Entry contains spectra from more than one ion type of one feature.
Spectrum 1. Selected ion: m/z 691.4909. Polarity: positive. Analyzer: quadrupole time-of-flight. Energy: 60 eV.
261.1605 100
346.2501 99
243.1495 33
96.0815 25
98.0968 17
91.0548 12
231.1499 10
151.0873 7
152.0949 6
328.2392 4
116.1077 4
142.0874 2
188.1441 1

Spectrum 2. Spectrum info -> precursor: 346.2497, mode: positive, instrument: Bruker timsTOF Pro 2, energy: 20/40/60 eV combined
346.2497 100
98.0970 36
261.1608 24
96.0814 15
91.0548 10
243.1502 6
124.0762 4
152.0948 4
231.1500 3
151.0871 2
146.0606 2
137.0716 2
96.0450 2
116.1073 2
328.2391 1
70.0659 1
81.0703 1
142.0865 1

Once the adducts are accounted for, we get 345.2418 from 691.4909 as [2M+H]+; 345.2424 from 346.2497 as [M+H]+.
What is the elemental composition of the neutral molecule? C20H31N3O2. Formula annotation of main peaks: from the [M+H]+ precursor, 261.1608 C15H21N2O2+; 243.1502 C15H19N2O+; 98.0970 C6H12N+; 96.0814 C6H10N+; 91.0548 C7H7+. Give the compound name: 3-hydroxy-3-methyl-N-({4-[(piperidin-1-yl)methyl]phenyl}methyl)piperidine-1-carboxamide. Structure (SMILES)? c1cc(CNC(=O)N2CCCC(C)(O)C2)ccc1CN1CCCCC1.
